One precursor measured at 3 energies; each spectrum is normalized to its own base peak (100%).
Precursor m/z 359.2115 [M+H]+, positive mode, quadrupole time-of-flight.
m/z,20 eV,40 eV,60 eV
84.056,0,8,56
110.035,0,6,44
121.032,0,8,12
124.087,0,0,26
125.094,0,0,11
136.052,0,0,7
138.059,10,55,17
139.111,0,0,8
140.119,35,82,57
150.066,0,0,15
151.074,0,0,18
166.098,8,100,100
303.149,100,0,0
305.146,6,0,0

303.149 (C12H23N4O3S+) dominates at low energy and 166.098 (C8H12N3O+) at high energy.
FRAGMENTS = 303.149 C12H23N4O3S+; 166.098 C8H12N3O+; 140.119 C7H14N3+; 138.059 C4H12NO2S+; 121.032 C4H9O2S+
FORMULA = C16H30N4O3S
NAME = 1-(1,3-di-tert-butyl-1H-pyrazol-5-yl)-3-[2-(ethanesulfonyl)ethyl]urea
SMILES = CCS(=O)(=O)CCNC(=O)Nc1cc(C(C)(C)C)nn1C(C)(C)C
